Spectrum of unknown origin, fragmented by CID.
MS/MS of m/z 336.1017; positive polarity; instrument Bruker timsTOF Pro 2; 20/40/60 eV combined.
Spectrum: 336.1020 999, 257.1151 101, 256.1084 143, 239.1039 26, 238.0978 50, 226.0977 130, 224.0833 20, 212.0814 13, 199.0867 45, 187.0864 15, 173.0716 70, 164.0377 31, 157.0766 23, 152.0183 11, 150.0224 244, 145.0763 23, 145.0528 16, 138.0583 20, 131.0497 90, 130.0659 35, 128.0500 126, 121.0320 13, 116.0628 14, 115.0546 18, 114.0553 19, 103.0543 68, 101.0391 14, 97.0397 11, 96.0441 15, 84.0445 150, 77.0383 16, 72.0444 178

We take [M+H]+, so the intact neutral weighs 336.1017 - 1.0073 = 335.0944 Da.
With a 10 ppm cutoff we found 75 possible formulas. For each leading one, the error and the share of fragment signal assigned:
C13H11F2N7O2 +0.6 ppm, 94%
C14H15FN5O2P -0.9 ppm, 100%
C15H17N3O4S +1.3 ppm, 100%
C11H16F2N5O3P -4.4 ppm, 100%
C9H18N7O3PS +4.4 ppm, 100%
Tied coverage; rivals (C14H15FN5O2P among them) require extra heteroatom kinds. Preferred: C15H17N3O4S, +1.3 ppm, RDBE 9.
Product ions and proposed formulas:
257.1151 C14H15N3O2+, loss of CH3O2S
256.1084 C14H14N3O2+, loss of CH4O2S
226.0977 C13H12N3O+, loss of C2H6O3S
173.0716 C10H9N2O+, loss of C5H9NO3S
150.0224 C4H8NO3S+, loss of C11H10N2O
84.0445 C4H6NO+, loss of C11H12N2O3S
72.0444 C3H6NO+, loss of C12H12N2O3S
Annotation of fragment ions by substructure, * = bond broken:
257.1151 *N1CCOC(c2nnc(C=Cc3ccccc3)o2)C1
256.1084 *N1CCOC(c2nnc(C=Cc3ccccc3)o2)C1
173.0716 *c1nnc(C=Cc2ccccc2)o1
84.0445 *C1CN(*)CCO1
Compound: 4-methanesulfonyl-2-[5-(2-phenylethenyl)-1,3,4-oxadiazol-2-yl]morpholine. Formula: C15H17N3O4S. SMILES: CS(=O)(=O)N1CCOC(c2nnc(C=Cc3ccccc3)o2)C1.
Heads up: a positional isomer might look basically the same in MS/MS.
